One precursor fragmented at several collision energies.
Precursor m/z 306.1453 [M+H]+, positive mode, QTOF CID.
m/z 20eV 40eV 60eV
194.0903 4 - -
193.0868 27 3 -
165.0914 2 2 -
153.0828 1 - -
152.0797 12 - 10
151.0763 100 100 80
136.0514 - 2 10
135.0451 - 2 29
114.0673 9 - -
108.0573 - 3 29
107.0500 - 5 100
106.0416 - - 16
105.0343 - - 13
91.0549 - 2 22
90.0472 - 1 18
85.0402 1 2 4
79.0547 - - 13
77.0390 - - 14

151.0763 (C9H11O2+) is most intense at low collision energy but is overtaken by 107.0500 (C7H7O+) at high collision energy.
1. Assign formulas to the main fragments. 193.0868 C11H13O3+, 151.0763 C9H11O2+, 135.0451 C8H7O2+, 108.0573 C5H6N3+, 107.0500 C7H7O+, 106.0416 C5H4N3+, 105.0343 C7H5O+, 91.0549 C7H7+
2. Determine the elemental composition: C15H19N3O4
3. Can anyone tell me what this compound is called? 3-(3,4-dimethoxyphenyl)-N-[(3-methyl-1,2,4-oxadiazol-5-yl)methyl]propanamide
4. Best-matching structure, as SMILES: COc1ccc(CCC(=O)NCc2nc(C)no2)cc1OC
